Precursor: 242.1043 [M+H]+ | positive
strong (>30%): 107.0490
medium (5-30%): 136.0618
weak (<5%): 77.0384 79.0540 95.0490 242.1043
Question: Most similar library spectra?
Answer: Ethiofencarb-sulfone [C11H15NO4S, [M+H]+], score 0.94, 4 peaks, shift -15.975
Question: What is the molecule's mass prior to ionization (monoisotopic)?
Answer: 241.0964
Question: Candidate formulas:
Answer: C12H11N5O (+2.8 ppm), C10H16N3O2P (-4.1 ppm), C12H19NS2 (+4.7 ppm), C11H16ClN3O (-4.8 ppm); 7 CHNOPSFCl formulas within 5 ppm
Question: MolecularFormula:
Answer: C12H11N5O
Question: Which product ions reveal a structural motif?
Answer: 136.0618 = protonated adenine
Question: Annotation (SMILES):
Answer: Oc1cccc(CNc2ncnc3nc[nH]c23)c1
Question: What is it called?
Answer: 3-[(9H-purin-6-ylamino)methyl]phenol
Question: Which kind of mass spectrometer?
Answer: Orbitrap ID-X
Question: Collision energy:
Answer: 45% (normalized)
